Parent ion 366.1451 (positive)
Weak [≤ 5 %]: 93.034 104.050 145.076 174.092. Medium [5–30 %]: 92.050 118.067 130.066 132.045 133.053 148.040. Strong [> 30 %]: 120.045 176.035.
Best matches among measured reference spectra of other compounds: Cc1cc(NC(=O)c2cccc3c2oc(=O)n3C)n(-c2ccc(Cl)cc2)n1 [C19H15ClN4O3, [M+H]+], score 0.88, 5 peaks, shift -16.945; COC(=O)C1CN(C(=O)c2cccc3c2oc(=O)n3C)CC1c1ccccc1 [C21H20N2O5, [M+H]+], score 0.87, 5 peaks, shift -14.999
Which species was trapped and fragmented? [M+H]+
Exact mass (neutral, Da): 365.1376
What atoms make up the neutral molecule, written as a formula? C20H19N3O4
Which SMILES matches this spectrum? Cn1c(=O)oc2c(C(=O)Nc3cccc(N4CCCCC4=O)c3)cccc21
Instrument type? Bruker timsTOF Pro 2
Energy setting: 60 eV
Collision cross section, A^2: 190.7
